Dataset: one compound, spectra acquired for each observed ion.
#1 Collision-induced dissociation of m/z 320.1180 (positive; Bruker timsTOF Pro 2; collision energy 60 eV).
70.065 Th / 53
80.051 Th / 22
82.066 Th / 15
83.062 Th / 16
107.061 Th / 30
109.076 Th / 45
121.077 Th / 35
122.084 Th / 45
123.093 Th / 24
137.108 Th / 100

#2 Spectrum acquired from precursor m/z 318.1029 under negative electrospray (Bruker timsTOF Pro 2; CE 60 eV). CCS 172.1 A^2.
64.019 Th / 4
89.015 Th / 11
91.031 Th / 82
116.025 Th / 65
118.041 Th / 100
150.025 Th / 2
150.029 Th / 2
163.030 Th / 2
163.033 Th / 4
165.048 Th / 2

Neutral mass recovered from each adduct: 319.1107 from 320.1180 as [M+H]+; 319.1102 from 318.1029 as [M-H]-.
1. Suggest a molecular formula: C14H17N5O2S
2. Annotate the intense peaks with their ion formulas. from the [M+H]+ precursor, 137.108 C8H13N2+, 122.084 C7H10N2+, 121.077 C7H9N2+, 109.076 C6H9N2+, 107.061 C6H7N2+
3. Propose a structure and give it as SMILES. n1ccc(C#N)cc1NS(=O)(=O)c1c(CC)nn(C)c1CC
